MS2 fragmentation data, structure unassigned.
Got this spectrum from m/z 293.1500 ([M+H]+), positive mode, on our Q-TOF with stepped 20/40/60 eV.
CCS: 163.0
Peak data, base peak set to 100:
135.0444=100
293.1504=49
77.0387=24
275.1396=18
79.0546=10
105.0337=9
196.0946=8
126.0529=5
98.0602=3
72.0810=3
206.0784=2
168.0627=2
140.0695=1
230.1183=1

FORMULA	C15H20N2O4
GROUPS	amide; alcohol; tertiary amine; benzene ring; piperidine
SMILES	C1CCN(Cc2cccc3c2OCO3)CC1(O)CC(N)=O
